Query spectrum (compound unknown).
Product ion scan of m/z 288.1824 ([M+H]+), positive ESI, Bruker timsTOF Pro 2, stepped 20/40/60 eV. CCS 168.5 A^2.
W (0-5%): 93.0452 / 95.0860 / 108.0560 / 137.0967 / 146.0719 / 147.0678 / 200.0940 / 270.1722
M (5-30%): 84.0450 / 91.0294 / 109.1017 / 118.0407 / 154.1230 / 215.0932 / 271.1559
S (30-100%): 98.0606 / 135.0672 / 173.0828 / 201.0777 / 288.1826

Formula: C15H21N5O
Smiles: c1(NC2CCC(=O)NC2C(C)(C)C)nc(C)cc(C#N)n1
